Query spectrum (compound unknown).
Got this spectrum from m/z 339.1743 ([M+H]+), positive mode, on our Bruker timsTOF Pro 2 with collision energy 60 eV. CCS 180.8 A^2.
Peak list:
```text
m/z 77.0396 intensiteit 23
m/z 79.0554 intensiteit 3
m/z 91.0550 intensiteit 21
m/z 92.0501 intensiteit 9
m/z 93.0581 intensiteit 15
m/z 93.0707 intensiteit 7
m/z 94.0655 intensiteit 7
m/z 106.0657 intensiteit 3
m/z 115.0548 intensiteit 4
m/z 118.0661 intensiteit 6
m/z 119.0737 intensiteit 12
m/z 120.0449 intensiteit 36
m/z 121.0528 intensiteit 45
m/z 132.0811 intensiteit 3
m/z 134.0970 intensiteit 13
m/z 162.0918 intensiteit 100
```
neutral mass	338.1664
precursor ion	C17H27N2O3S+
fragments	162.0918 C10H12NO+, 121.0528 C7H7NO+, 120.0449 C7H6NO+, 91.0550 C7H7+, 77.0396 C6H5+
formula	C17H26N2O3S
rdbe	6
groups	amide
smiles	Cc1cc(C(=O)NC2CCCCC2S(C)(=O)=O)c(C)n1C1CC1
name	1-cyclopropyl-N-[(1R,2R)-2-methanesulfonylcyclohexyl]-2,5-dimethyl-1H-pyrrole-3-carboxamide
